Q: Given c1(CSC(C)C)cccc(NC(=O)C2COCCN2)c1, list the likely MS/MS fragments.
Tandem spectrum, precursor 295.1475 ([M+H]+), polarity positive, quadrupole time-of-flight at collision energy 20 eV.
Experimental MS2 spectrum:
<pre>
84.0454, 47 [C4H6NO+]
86.0610, 999 [C4H8NO+]
108.0811, 20 [C7H10N+]
191.1187, 96 [C11H15N2O+]
219.1135, 133 [C12H15N2O2+]
295.1481, 48 [C15H23N2O2S+]
</pre>
Ion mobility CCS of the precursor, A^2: 171.9
